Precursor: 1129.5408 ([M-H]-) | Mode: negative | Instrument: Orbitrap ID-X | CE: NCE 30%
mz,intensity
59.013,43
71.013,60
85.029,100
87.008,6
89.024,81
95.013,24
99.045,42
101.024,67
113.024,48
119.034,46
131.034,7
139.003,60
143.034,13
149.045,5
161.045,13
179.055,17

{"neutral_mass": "1130.5509", "fragments": "101.024 C4H5O3-; 89.024 C3H5O3-; 85.029 C4H5O2-", "diagnostic_ions": "113.024 = hexuronic-acid or hexose ring fragment, 59.013 = acetate or sugar cross-ring ion", "formula": "C55H86O24", "np_class": "Terpenoids / Triterpenoids / Oleanane triterpenoids", "smiles": "O=C(C)OCC12C(O)CC3(C)C(=CCC4C5(C)CCC(OC6OC(C(=O)O)C(OC7OC(CO)C(O)C(O)C7O)C(O)C6OC6OC(CO)C(O)C(O)C6O)C(C)(CO)C5CCC43C)C1CC(C)(C)C(OC(=O)C(C)=CC)C2O", "reported_from": "Aesculus chinensis, Aesculus hippocastanum"}
